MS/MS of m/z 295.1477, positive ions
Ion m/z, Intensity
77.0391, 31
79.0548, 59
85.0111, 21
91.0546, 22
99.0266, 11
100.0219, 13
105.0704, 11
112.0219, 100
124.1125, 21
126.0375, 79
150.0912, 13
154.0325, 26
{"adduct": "[M+H]+", "neutral_mass": "294.1402", "candidate_formulas": "C15H22N2O2S (+0.8 ppm), C8H22N8S2 (-1.6 ppm), C12H23FN2O3S (-3.1 ppm), C16H23O3P (+6.6 ppm); 26 CHNOPSFCl formulas within 10 ppm", "formula": "C15H22N2O2S", "precursor_ion": "C15H23N2O2S+", "fragments": "154.0325 C7H8NOS+; 126.0375 C6H8NS+; 112.0219 C5H6NS+; 79.0548 C6H7+; 77.0391 C6H5+", "rdbe": "6", "groups": "amide, alcohol, pyrrolidine, thiazole", "name": "1-{4-hydroxy-1-azaspiro[4.4]nonan-1-yl}-3-(4-methyl-1,3-thiazol-5-yl)propan-1-one", "smiles": "Cc1ncsc1CCC(=O)N1CCC(O)C12CCCC2", "instrument": "Bruker timsTOF Pro 2", "collision_energy": "60 eV", "ccs": "173.7"}
